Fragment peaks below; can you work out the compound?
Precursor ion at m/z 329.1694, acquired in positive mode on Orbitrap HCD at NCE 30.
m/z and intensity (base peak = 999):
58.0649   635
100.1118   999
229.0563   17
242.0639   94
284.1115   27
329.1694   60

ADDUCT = [M+H]+
FORMULA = C19H24N2OS
SMILES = COc1ccc2c(c1)N(CC(C)CN(C)C)c1ccccc1S2
NAME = Levomepromazine
